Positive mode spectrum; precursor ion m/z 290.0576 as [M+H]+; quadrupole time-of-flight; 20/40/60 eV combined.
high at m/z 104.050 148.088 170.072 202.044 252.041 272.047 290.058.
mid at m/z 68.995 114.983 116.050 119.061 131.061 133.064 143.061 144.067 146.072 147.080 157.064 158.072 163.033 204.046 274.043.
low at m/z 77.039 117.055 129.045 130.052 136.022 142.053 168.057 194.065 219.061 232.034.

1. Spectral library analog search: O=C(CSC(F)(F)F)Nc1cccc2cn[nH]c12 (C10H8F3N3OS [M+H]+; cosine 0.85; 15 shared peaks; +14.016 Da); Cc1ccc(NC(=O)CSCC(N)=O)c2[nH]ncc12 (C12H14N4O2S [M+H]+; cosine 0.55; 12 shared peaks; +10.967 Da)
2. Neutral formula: C11H10F3N3OS
3. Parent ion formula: C11H11F3N3OS+
4. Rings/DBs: 7
5. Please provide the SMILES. c1cc(C)c2cn[nH]c2c1NC(=O)CSC(F)(F)F
6. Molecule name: N-(4-methyl-1H-indazol-7-yl)-2-[(trifluoromethyl)sulfanyl]acetamide
